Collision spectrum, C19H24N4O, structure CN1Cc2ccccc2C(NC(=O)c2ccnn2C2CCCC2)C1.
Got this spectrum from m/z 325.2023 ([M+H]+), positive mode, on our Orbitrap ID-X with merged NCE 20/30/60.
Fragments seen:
strong (>30%): 146.096 [C10H12N+] 144.080 [C10H10N+]
medium (5-30%): 325.203 [C19H25N4O+] 105.070 [C8H9+] 131.073 [C9H9N+]
weak (<5%): 130.065 [C9H8N+] 103.054 [C8H7+]
